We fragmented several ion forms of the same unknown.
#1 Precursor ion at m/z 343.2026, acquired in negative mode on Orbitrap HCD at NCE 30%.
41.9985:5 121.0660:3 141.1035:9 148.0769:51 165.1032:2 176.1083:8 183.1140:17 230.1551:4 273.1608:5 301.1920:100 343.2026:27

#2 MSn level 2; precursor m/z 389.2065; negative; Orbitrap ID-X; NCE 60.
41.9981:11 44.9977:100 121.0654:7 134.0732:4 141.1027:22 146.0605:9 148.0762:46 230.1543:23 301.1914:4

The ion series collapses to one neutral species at 344.2099 from 343.2026 as [M-H]-, 344.2083 from 389.2065 as [M+HCOO]-.
1. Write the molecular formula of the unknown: C20H28N2O3
2. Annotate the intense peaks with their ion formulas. from the [M-H]- precursor, 301.1920 C18H25N2O2-, 183.1140 C9H15N2O2-, 176.1083 C11H14NO-, 148.0769 C9H10NO-, 141.1035 C7H13N2O-
3. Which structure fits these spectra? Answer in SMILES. CCc1cccc2c1OCCC2NC(=O)C1(NC(C)=O)CCCCC1
